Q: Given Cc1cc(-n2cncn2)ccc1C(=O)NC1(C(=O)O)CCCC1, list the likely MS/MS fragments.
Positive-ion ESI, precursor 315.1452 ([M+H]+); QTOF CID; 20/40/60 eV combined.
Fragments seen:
big peaks (> 30 %):
203.0935 [C10H11N4O+] / 315.1463 [C16H19N4O3+]
mid-size peaks (5–30 %):
131.0609 / 158.0723 [C9H8N3+] / 159.0793 / 186.0672 [C10H8N3O+] / 204.0870 / 269.1409 [C15H17N4O+] / 271.1566 [C15H19N4O+]
small peaks (≤ 5 %):
89.0392 [C7H5+] / 133.0768 / 160.0879 [C9H10N3+]
